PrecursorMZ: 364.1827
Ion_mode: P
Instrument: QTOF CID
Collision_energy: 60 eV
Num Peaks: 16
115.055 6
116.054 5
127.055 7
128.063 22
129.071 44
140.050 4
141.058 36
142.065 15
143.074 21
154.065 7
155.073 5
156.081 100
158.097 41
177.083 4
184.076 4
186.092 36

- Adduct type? [M+H]+
- What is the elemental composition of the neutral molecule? C22H22FN3O
- Groups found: amide; aniline nitrogen; benzene ring; pyridine; piperazine; aryl fluoride
- Translate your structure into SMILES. Cc1ccc2nc(C)c(C(=O)N3CCN(c4ccccc4F)CC3)cc2c1
